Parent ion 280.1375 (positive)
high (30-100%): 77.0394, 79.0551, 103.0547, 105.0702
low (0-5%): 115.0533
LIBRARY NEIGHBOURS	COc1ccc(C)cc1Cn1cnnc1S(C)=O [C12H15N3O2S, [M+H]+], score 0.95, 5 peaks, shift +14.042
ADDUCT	[M+H-H2O]+
FORMULA	C15H23NO3S
GROUPS	alcohol, sulfonamide, benzene ring
SMILES	Cc1ccc(S(=O)(=O)NC2CCCCCC2O)c(C)c1
INSTRUMENT	Bruker timsTOF Pro 2
COLLISION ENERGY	60 eV
CCS	168.3
